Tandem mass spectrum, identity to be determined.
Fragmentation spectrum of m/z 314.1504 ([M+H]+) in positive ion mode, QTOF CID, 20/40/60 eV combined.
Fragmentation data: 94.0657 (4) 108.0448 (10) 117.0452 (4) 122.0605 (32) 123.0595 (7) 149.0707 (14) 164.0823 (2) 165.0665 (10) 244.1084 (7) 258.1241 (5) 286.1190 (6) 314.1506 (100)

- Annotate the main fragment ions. 244.1084 C13H14N3O2+; 165.0665 C8H9N2O2+; 149.0707 C8H9N2O+; 122.0605 C7H8NO+; 108.0448 C6H6NO+
- Fragment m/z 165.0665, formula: C8H9N2O2+
- MolecularFormula: C17H19N3O3
- Structure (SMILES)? C1C2COC3(CCC3)C12c1nc(Cc2ccc(OC)nc2)no1
